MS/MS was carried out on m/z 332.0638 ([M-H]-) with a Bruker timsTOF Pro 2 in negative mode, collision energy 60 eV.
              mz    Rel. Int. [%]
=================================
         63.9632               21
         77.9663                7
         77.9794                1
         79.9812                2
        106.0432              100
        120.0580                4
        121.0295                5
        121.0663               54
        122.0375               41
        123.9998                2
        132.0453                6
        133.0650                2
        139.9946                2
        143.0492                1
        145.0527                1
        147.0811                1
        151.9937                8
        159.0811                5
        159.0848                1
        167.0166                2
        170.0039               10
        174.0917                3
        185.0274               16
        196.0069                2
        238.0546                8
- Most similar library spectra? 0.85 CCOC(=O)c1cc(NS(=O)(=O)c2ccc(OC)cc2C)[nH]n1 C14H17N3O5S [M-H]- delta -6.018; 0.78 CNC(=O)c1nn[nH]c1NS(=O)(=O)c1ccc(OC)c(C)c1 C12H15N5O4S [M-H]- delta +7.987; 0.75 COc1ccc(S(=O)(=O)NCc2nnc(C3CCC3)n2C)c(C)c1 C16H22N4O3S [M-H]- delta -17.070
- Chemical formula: C13H19NO5S2
- Key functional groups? sulfone, methoxy, sulfonamide, benzene ring
- 2D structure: COc1ccc(S(=O)(=O)NC2CS(=O)(=O)C2(C)C)c(C)c1
